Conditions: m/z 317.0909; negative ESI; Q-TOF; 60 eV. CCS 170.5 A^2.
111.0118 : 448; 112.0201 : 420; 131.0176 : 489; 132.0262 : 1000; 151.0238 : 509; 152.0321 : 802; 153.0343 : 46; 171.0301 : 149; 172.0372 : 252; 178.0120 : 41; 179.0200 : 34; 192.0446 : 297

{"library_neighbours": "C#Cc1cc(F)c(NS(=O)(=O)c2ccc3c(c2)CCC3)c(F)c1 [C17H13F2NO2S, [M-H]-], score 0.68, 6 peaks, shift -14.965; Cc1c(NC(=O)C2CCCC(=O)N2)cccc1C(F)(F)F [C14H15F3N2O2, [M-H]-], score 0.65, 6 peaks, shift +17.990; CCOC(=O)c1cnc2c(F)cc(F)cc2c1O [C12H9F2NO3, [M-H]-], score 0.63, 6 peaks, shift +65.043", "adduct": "[M-H]-", "formula": "C14H14F4N2O2", "fragments": "152.0321 C8H4F2N-; 151.0238 C8H3F2N-; 131.0176 C8H2FN-", "rdbe": "7", "groups": "amide; lactam; benzene ring; trifluoromethyl", "smiles": "CN1C(=O)CCC1C(=O)Nc1cccc(C(F)C(F)(F)F)c1"}
